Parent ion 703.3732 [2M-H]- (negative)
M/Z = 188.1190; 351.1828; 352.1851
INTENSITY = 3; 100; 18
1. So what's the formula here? C20H24N4O2
2. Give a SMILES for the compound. O=C(c1ccc(CO)cc1)N1CC(c2nc(C3CC3)n[nH]2)C(C2CC2)C1
3. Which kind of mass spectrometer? Bruker timsTOF Pro 2
4. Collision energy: 20/40/60 eV combined
5. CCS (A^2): 256.0
